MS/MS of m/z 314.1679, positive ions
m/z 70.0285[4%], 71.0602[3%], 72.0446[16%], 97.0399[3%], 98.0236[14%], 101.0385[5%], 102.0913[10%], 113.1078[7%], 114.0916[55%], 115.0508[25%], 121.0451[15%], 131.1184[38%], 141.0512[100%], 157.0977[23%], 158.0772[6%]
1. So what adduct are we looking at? [M+H]+
2. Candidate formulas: C15H21F2N3O2 (+1.4 ppm), C9H23N5O7 (+2.8 ppm), C8H18F3N9O (+6.3 ppm), C17H28ClNS (-7.9 ppm), C13H20F5N3 (+9.2 ppm); 26 CHNOPSFCl formulas within 10 ppm
3. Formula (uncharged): C15H21F2N3O2
4. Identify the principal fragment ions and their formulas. 157.0977 C7H13N2O2+, 141.0512 C8H7F2+, 131.1184 C6H15N2O+, 121.0451 C8H6F+, 115.0508 C4H7N2O2+, 114.0916 C6H12NO+, 98.0236 C4H4NO2+, 72.0446 C3H6NO+
5. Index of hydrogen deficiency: 6
6. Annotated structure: CC(C)NC(=O)CCNC(=O)NCCc1ccc(F)cc1F
7. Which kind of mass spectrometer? Bruker timsTOF Pro 2
8. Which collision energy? 40 eV
9. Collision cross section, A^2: 171.2
